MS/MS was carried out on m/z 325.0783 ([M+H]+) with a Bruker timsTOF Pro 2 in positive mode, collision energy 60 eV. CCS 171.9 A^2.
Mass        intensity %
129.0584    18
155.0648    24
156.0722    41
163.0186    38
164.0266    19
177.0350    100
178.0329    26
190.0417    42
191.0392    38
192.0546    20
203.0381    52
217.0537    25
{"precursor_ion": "C15H18ClN2O2S+", "formula": "C15H17ClN2O2S", "rdbe": "8", "groups": "sulfone, benzene ring, pyridine, aryl chloride", "smiles": "CC1CN(c2ccnc3ccc(Cl)cc23)CC(C)S1(=O)=O"}
